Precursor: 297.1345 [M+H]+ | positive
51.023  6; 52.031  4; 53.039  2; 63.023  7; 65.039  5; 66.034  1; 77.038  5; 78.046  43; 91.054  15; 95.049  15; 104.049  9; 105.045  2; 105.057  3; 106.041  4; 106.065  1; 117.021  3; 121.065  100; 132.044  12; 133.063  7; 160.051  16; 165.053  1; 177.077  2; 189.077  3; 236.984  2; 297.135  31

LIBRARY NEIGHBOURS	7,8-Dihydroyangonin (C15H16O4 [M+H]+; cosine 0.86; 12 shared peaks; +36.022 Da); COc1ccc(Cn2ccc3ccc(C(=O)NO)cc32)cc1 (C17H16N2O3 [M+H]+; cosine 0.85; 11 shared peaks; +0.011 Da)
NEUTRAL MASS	296.1273
CANDIDATE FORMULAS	C16H16N4O2 (-0.3 ppm), C8H18ClFN8O (-1.3 ppm), C15H20O6 (+4.2 ppm); 17 CHNOPSFCl formulas within 5 ppm
FORMULA	C16H16N4O2
DIAGNOSTIC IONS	121.065 = methoxybenzyl, 91.054 = benzyl/tropylium, 77.038 = phenyl
CLASS	Organoheterocyclic compounds > Benzotriazoles
SMILES	COc1ccc(CNC(=O)c2ccc3c(c2)nnn3C)cc1
NAME	N-[(4-METHOXYPHENYL)METHYL]-1-METHYL-1H-1,2,3-BENZOTRIAZOLE-5-CARBOXAMIDE
INSTRUMENT	Orbitrap ID-X, MSn scans merged into one pseudo-MS2
COLLISION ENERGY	stepped or merged NCE 20/30/40/60
